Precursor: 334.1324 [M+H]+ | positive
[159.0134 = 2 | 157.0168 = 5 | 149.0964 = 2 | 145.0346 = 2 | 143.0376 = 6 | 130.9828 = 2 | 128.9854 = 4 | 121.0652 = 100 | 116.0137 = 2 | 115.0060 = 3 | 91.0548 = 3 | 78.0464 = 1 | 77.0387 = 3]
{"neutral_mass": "333.1244", "candidate_formulas": "C17H20ClN3O2 (+2.2 ppm), C12H26ClFNO4P (-6.2 ppm), C10H14F3N9O (-6.7 ppm), C11H25Cl2N3O4 (+8.7 ppm), C22H20ClN (-9.9 ppm); 59 CHNOPSFCl formulas within 10 ppm", "formula": "C17H20ClN3O2", "groups": "amide; methoxy; benzene ring; pyrazole; aryl chloride", "smiles": "CCn1ncc(Cl)c1C(=O)N(Cc1ccc(OC)cc1)C1CC1", "name": "4-chloro-N-cyclopropyl-1-ethyl-N-[(4-methoxyphenyl)methyl]-1H-pyrazole-5-carboxamide", "instrument": "Bruker timsTOF Pro 2", "collision_energy": "40 eV", "ccs": "177.5"}
